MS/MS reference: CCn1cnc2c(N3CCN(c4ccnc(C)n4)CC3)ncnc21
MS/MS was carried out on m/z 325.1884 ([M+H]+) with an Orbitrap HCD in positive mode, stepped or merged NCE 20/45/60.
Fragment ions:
mz,intensity
325.1881,100
216.1244,45
190.1086,21
188.0930,11
176.0929,10
162.1024,5
162.0772,5
150.1023,6
147.0665,2
136.0867,31
109.0758,2
95.0601,2
93.0445,3
